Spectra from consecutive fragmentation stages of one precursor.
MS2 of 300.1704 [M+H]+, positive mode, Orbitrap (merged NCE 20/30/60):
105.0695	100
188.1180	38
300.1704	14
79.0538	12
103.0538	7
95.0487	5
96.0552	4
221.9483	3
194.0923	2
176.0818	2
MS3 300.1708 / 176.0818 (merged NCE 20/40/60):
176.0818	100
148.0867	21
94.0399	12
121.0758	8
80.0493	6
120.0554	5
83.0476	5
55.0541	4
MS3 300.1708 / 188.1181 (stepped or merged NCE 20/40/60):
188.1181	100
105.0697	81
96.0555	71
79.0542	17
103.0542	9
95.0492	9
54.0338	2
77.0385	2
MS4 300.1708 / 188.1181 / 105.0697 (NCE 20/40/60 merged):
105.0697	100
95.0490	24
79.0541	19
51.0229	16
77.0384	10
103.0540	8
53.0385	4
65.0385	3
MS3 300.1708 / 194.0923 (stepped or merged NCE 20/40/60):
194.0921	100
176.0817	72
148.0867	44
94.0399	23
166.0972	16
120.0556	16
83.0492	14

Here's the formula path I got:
C17H22N3O2+, minus C8H12O gives C9H10N3O+
C17H22N3O2+, minus C6H8O2 gives C11H14N3+, minus C3H5N3 gives C8H9+
C17H22N3O2+, minus C8H10 gives C9H12N3O2+
FORMULA: C17H21N3O2
SMILES: Cc1cccc(Cn2nccc2NC(=O)C2CCOCC2)c1
